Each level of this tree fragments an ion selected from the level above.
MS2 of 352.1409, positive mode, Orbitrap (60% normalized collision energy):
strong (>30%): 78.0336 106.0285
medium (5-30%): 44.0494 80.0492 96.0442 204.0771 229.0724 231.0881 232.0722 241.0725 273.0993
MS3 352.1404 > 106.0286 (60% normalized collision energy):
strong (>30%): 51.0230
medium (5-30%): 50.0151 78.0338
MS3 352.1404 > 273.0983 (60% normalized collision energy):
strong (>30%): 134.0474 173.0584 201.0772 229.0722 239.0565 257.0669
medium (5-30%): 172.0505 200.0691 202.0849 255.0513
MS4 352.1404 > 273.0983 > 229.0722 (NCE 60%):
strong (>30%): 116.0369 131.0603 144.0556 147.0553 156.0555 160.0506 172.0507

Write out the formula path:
C18H18N5O3+ -(C12H14N4O2)-> C6H4NO+
C18H18N5O3+ -(C5H5N)-> C13H13N4O3+ -(C2H4O)-> C11H9N4O2+
Q: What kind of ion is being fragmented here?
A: [M+H]+
Q: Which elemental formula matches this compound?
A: C18H17N5O3
Q: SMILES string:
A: COc1ccc2c3n(c(=NC(=O)c4cccnc4)nc2c1OC)CCN3
Q: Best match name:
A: PIK-90
